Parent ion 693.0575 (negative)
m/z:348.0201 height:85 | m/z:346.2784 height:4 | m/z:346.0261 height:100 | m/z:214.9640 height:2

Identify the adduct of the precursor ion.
[2M-H]-
What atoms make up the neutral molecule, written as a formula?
C14H15Cl2NO5
MS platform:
Bruker timsTOF Pro 2
Energy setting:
40 eV
Collision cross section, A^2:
241.9
